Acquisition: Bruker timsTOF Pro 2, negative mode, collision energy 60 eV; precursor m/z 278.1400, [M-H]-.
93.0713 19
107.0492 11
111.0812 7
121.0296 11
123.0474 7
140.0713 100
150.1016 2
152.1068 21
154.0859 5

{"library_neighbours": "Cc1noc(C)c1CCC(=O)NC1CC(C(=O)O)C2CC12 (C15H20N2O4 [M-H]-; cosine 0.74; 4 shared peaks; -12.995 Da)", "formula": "C15H21NO4", "smiles": "O=C(NC1CC2CC2(C(=O)O)C1)C1CC2CCC(C1)O2"}
